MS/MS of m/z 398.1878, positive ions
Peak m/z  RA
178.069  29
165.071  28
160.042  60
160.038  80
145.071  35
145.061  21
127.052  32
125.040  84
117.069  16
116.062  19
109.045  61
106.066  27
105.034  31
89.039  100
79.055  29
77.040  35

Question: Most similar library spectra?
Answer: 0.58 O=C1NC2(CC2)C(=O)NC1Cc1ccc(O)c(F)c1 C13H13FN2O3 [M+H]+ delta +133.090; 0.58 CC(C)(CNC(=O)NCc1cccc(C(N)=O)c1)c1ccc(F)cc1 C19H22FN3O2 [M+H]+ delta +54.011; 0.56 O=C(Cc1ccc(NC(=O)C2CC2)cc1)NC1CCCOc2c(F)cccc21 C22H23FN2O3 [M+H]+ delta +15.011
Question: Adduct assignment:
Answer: [M+H]+
Question: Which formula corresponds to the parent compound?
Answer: C22H24FN3O3
Question: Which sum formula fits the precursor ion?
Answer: C22H25FN3O3+
Question: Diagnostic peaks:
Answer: 109.045 = fluorobenzyl
Question: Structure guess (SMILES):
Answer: C1CCC(NC(=O)NCc2cccc(C(=O)NC3CC3)c2)c2cccc(F)c2O1
Question: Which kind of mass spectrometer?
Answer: Bruker timsTOF Pro 2
Question: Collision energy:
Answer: 60 eV
Question: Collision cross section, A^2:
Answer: 195.7
